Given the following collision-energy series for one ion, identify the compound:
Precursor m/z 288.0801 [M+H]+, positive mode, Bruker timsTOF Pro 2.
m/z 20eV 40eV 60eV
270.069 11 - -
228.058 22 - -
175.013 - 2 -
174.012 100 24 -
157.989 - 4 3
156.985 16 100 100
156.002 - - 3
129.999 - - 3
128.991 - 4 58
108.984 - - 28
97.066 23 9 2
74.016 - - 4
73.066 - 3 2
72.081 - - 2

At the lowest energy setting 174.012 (C7H6ClFNO+) is the base peak; at the highest, 156.985 (C7H3ClFO+) is.
- Elemental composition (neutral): C13H15ClFNO3
- Structural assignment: CCC(C)(CC(=O)O)NC(=O)c1ccc(Cl)cc1F
